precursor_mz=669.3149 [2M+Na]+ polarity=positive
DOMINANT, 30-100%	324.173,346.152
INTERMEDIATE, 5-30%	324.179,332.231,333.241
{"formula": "C19H21N3O2", "instrument": "Bruker timsTOF Pro 2", "collision_energy": "40 eV", "ccs": "241.8"}
